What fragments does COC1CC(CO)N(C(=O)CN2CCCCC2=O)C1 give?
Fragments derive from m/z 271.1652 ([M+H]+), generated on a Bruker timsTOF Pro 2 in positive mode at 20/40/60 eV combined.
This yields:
mass <- c(84.082, 112.077, 114.092, 132.103, 140.072, 253.155)
height <- c(506, 881, 56, 99, 999, 298)
CCS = 159.8
